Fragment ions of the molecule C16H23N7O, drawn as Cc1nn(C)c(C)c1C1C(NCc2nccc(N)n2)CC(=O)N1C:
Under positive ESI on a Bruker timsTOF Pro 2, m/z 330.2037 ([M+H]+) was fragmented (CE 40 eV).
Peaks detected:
large (above 30% of base peak): m/z 96.045 [C5H6NO+] 123.093 [C7H11N2+] 178.135 [C10H16N3+] 206.129 [C11H16N3O+]
medium (5-30%): m/z 96.055 [C4H6N3+] 109.065 110.072 [C5H8N3+] 125.083 [C5H9N4+] 147.092 [C9H11N2+] 149.110 189.077 [C9H9N4O+] 220.121 [C10H14N5O+]
CCS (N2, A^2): 179.1
